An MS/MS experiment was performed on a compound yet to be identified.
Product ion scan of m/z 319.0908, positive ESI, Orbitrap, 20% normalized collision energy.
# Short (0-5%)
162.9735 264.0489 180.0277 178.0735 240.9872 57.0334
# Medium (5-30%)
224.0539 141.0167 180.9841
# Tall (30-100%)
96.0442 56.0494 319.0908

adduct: [M+H]+
precursor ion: C16H16FN2O2S+
fragments: 224.0539 C11H11FNOS+; 180.0277 C9H7FNS+; 141.0167 C7H6FS+; 96.0442 C5H6NO+; 56.0494 C3H6N+
formula: C16H15FN2O2S
rdbe: 10
smiles: O=C(CSc1ccc(F)cc1)N1CC(Oc2ccncc2)C1
name: 2-[(4-fluorophenyl)sulfanyl]-1-[3-(pyridin-4-yloxy)azetidin-1-yl]ethan-1-one
